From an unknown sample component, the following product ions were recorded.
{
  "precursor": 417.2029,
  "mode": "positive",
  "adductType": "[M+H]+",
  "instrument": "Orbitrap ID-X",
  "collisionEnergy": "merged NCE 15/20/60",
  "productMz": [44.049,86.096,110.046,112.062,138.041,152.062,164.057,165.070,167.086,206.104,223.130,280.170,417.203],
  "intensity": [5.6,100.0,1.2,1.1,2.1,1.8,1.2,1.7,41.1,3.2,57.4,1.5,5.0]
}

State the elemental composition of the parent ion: C23H25N6O2+. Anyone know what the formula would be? C23H24N6O2. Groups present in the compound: amide, benzene ring. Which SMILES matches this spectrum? CC(C)CC(NC(=O)Cc1ccc(-c2ccccc2)cc1)c1nc(-c2ncn[nH]2)no1.
